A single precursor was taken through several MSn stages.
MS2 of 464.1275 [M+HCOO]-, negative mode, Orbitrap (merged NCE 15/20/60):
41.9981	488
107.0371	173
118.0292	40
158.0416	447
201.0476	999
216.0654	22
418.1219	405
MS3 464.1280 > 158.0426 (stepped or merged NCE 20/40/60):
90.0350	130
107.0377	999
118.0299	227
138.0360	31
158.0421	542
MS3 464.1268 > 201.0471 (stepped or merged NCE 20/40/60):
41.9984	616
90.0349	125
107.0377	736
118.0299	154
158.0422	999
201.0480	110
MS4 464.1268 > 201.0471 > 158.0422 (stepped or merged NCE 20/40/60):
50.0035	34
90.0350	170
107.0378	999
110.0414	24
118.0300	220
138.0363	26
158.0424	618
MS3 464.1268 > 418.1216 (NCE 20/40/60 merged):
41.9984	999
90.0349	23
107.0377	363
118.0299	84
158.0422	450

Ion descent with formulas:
C21H20F2N3O7- -(C14H14N2O6)-> C7H6F2NO-
C21H20F2N3O7- -(C10H14FNO6)-> C11H6FN2O- -(CHNO)-> C10H5FN-
C21H20F2N3O7- -(CH2O2)-> C20H18F2N3O5-
FORMULA	C20H19F2N3O5
SMILES	O=C(Nc1ccc(OC(F)F)cc1)NC1CC(=O)N(c2ccc3c(c2)OCCO3)C1
